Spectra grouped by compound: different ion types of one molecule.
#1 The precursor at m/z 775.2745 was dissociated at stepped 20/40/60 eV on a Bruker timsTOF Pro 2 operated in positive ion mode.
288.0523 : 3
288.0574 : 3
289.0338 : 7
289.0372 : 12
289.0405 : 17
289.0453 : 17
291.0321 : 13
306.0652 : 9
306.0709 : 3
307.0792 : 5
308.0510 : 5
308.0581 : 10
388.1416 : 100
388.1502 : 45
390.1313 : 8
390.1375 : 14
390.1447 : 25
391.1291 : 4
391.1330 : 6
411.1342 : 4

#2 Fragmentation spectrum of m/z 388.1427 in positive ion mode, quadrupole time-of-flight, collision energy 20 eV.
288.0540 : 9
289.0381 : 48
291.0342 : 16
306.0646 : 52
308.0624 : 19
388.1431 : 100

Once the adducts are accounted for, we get 387.1336 from 775.2745 as [2M+H]+, 387.1354 from 388.1427 as [M+H]+.
FORMULA: C20H22ClN3O3
FRAGMENTS: from the [M+H]+ precursor, 306.0646 C14H13ClN3O3+; 289.0381 C14H10ClN2O3+; 288.0540 C14H11ClN3O2+
SMILES: C1CCCC(NC(=O)c2cc(NC(=O)c3ccn(C)c(=O)c3)ccc2Cl)C1
